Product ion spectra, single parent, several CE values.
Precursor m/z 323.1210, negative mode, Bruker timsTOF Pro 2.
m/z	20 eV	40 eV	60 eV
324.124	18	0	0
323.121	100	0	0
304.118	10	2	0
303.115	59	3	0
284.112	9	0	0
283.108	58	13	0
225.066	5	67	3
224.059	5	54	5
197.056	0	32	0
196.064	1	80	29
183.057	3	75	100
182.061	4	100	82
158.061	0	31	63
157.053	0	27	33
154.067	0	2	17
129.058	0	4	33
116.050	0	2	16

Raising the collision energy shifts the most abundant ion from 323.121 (C16H17F2N2O3-) to 183.057 (C11H7N2O-).
{"adduct": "[M-H]-", "formula": "C16H18F2N2O3", "smiles": "C(=O)(c1cnc2c(C)cccc2c1O)N(CCOC)CC(F)F"}
